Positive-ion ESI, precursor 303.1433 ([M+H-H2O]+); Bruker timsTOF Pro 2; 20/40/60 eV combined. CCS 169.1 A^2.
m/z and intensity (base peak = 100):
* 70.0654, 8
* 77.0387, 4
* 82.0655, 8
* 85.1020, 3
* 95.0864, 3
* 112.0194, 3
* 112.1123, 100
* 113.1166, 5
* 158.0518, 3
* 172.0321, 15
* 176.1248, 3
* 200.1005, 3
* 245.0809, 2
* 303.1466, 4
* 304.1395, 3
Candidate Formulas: C13H19F3N4O2 (+1.8 ppm), C9H21N8O3P (-2.6 ppm), C18H22ClFN2 (+3.2 ppm); 34 CHNOPSFCl formulas within 10 ppm
Formula: C13H19F3N4O2
Smiles: Cn1cc(NC(=O)N(CC(C)(C)O)C2CC2)c(C(F)(F)F)n1
